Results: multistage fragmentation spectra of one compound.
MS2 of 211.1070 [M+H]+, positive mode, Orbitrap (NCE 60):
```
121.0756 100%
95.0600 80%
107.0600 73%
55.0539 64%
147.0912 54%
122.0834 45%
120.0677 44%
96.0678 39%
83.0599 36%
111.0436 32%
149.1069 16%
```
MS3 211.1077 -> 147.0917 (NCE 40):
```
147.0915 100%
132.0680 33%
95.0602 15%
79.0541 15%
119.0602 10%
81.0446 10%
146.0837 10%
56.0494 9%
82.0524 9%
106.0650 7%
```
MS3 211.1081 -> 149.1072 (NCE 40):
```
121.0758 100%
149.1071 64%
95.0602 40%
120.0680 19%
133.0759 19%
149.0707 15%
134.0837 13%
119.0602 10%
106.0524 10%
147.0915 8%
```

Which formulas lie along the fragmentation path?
C10H15N2O3+ -(CH4O3)-> C9H11N2+
C10H15N2O3+ -(CH2O3)-> C9H13N2+
{"formula": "C10H14N2O3", "smiles": "Cn1ccnc1C1OCCCC1C(=O)O"}
